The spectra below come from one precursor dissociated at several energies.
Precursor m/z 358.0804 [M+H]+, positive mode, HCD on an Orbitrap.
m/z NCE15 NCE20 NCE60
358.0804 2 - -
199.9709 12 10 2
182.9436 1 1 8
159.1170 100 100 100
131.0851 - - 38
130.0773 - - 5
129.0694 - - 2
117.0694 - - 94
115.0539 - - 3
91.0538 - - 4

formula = C19H20BrNO
smiles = CC(NC(=O)c1ccc(Br)cc1)c1ccc2c(c1)CCCC2
